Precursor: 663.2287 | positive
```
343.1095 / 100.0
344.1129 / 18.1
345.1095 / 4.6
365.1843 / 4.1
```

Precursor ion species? [2M+Na]+. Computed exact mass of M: 320.1195. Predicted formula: C16H20N2O3S. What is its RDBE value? 8. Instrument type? Bruker timsTOF Pro 2. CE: 20 eV. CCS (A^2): 249.4.
